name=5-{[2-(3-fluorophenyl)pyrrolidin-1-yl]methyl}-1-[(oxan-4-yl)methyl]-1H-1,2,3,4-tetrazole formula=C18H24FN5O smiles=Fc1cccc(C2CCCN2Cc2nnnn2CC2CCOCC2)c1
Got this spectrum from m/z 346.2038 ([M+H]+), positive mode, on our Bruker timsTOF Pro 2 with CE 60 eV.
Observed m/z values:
strong (>30%): 109.045 [C7H6F+] 149.077 [C10H10F+]
medium (5-30%): 129.070 [C10H9+] 134.053 [C9H7F+] 147.061 [C10H8F+] 178.103 [C11H13FN+]
weak (<5%): 68.051 [C4H6N+] 128.063
